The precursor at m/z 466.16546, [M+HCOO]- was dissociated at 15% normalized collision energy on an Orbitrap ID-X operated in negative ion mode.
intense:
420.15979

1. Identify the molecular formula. C20H27N3O5S
2. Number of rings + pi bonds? 9
3. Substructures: amide, lactam, sulfonamide, benzene ring, piperidine, pyrrolidine
4. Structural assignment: CCC1Oc2ccc(S(=O)(=O)N3CCC(C(=O)N4CCCC4)CC3)cc2NC1=O
5. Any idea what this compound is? 2-ETHYL-6-{[4-(PYRROLIDINE-1-CARBONYL)PIPERIDIN-1-YL]SULFONYL}-3,4-DIHYDRO-2H-1,4-BENZOXAZIN-3-ONE
